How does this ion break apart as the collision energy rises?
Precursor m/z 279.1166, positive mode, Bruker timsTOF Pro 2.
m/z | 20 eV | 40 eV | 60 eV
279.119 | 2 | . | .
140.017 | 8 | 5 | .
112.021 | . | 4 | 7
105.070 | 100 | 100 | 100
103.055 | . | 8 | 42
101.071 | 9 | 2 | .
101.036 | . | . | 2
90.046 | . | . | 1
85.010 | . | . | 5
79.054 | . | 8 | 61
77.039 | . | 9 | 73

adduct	[M+H]+
fragments	105.070 C8H9+, 103.055 C8H7+, 79.054 C6H7+, 77.039 C6H5+
formula	C14H18N2O2S
smiles	Cc1cccc(CSCC(=O)N2CCNC(=O)C2)c1
